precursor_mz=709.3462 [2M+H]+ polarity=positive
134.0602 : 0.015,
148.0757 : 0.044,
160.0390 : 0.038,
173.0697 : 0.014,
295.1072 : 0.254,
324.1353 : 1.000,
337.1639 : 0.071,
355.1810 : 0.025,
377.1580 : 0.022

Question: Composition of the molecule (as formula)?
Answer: C19H22N4O3
Question: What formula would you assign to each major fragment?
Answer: 324.1353 C18H18N3O3+; 295.1072 C17H15N2O3+; 148.0757 C9H10NO+
Question: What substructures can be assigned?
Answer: amide, urea, benzene ring
Question: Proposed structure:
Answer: CNC(=O)c1ccc(CNC(=O)NCc2ccc(C(=O)NC)cc2)cc1
Question: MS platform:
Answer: Bruker timsTOF Pro 2
Question: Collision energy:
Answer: 60 eV
Question: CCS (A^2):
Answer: 248.2
